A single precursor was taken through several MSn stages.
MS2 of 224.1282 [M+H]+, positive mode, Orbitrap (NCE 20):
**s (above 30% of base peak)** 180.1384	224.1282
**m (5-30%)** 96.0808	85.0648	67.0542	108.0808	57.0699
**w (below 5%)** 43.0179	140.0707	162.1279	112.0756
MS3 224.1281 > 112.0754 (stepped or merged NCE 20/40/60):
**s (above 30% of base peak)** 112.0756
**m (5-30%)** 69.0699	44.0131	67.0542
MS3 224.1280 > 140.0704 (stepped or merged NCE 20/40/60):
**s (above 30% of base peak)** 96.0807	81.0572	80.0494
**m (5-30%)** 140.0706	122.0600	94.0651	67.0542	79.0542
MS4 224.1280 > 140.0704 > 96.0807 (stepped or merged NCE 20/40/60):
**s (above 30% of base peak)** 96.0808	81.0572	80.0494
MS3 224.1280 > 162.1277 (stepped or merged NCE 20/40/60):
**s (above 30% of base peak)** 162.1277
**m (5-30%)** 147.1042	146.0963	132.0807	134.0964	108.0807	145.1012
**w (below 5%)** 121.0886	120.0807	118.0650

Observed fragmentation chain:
C12H18NO3+ -(C6H8O2)-> C6H10NO+
C12H18NO3+ -(C5H8O)-> C7H10NO2+ -(CO2)-> C6H10N+
C12H18NO3+ -(CH2O3)-> C11H16N+
Q: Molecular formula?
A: C12H17NO3
Q: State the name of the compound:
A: 2,5-dimethyl-1-(oxan-3-yl)-1H-pyrrole-3-carboxylic acid
Q: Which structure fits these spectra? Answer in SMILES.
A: Cc1cc(C(=O)O)c(C)n1C1CCCOC1
